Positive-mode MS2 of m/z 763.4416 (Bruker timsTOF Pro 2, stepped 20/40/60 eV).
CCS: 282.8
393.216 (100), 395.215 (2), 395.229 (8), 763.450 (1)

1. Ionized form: [2M+Na]+
2. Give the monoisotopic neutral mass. 370.2256
3. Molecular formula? C22H30N2O3
4. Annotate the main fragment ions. 393.216 C22H30N2NaO3+
